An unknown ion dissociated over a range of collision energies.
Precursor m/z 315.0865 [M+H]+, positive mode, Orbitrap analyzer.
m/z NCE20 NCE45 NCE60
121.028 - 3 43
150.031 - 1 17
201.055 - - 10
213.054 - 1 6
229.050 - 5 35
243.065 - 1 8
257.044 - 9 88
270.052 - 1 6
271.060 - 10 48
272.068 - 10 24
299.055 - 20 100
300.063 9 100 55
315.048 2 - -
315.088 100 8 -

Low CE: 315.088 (C17H15O6+) most intense. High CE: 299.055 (C16H11O6+) most intense.
{"fragments": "300.063 C16H12O6+, 299.055 C16H11O6+, 272.068 C15H12O5+, 271.060 C15H11O5+, 257.044 C14H9O5+", "formula": "C17H14O6", "name": "Kumatakenin", "smiles": "O(C)c1cc(O)c2c(=O)c(OC)c(-c3ccc(O)cc3)oc2c1", "reported_from": "Glycyrrhiza glabra, Chiliadenus iphionoides and others"}
